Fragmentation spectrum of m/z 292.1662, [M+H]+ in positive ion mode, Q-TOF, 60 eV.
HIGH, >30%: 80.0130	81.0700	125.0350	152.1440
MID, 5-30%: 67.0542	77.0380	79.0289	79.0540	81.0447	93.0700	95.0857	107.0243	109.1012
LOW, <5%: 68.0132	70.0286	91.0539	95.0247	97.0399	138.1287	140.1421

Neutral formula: C15H21N3O3. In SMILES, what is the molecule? O=C(O)c1cnn(CC(=O)N2CC3CCCCCC3C2)c1.
